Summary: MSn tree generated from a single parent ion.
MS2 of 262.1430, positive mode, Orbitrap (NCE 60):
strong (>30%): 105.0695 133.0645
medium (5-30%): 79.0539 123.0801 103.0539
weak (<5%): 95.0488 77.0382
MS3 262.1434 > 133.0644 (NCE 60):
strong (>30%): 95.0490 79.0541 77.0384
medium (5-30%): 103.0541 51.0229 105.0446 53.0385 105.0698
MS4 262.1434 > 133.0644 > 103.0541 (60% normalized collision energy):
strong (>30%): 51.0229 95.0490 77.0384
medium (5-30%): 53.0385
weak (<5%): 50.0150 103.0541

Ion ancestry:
C15H20NO3+ -(C6H11NO2)-> C9H9O+ -(CH2O)-> C8H7+
ADDUCT	[M+H]+
FORMULA	C15H19NO3
SMILES	Cc1cccc(C(=O)N2CCCCC2C(=O)O)c1C
NAME	1-(2,3-DIMETHYLBENZOYL)PIPERIDINE-2-CARBOXYLIC ACID
